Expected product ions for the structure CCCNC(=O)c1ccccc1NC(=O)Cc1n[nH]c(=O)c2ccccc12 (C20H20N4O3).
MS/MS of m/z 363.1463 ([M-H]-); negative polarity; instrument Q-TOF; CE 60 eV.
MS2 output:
203.0814 | 7 "C11H11N2O2-"; 185.0395 | 3; 185.0364 | 3 "C10H5N2O2-"; 177.1028 | 4 "C10H13N2O-"; 161.0357 | 20 "C8H5N2O2-"; 159.0568 | 57 "C9H7N2O-"
132.0455 | 2 "C8H6NO-"; 118.0297 | 7 "C7H4NO-"; 102.0348 | 31 "C7H4N-"; 101.0402 | 7; 101.0375 | 3; 92.0507 | 100 "C6H6N-"
Ion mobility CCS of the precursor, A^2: 186.6
